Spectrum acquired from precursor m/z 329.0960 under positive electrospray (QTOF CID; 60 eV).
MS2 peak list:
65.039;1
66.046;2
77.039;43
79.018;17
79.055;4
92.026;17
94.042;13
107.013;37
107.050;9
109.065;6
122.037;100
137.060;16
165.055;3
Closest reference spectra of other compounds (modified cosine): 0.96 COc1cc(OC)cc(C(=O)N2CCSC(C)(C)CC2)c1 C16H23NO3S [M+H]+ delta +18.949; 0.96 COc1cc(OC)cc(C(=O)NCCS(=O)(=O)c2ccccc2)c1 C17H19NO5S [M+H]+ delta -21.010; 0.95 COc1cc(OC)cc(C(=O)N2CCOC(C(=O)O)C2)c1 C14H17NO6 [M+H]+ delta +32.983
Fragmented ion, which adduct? [M+H]+
Provide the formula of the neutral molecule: C17H16N2O3S
Fragment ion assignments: 122.037 C7H6O2+; 92.026 C6H4O+; 77.039 C6H5+
SMILES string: COc1cc(OC)cc(C(=O)Nc2nc3ccc(C)cc3s2)c1
